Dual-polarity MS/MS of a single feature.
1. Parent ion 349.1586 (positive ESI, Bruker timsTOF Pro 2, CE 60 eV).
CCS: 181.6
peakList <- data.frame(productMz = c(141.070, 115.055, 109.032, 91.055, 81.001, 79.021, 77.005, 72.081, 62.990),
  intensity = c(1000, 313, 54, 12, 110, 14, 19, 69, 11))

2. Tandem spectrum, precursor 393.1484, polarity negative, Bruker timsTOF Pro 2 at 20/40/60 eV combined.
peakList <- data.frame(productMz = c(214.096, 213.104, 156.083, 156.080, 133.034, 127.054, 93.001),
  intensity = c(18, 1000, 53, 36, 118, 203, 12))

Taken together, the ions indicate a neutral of 348.1513 from 349.1586 as [M+H]+, 348.1502 from 393.1484 as [M+HCOO]-.
Composition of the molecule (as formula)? C18H24N2O3S
Assign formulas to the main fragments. from the [M+H]+ precursor, 141.070 C11H9+; 109.032 C3H9O2S+; 81.001 CH5O2S+; 72.081 C4H10N+
Elucidated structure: CCS(=O)(=O)CC(C)N(C)C(=O)NCc1cccc2ccccc12
